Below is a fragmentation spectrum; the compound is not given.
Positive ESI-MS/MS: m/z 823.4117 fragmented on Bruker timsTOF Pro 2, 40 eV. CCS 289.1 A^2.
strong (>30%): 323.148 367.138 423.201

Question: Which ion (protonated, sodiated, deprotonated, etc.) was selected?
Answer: [2M+Na]+
Question: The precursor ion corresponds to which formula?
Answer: C42H56N8NaO8+
Question: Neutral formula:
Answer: C21H28N4O4
Question: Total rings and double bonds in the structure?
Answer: 10
Question: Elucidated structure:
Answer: Cc1noc(-c2ccc(C(=O)NC3(C)CCN(C(=O)OC(C)(C)C)CC3)cc2)n1
